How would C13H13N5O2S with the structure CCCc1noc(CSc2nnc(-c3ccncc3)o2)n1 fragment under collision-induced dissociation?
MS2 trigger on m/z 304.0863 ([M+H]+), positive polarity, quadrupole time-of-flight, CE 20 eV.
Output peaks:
Strong	304.087 [C13H14N5O2S+]
Medium	276.092 [C12H14N5OS+],234.045 [C9H8N5OS+],206.075,179.022,148.051 [C7H6N3O+],123.014,121.040
Weak	106.029 [C6H4NO+],105.045 [C6H5N2+]
Collision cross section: 179.5
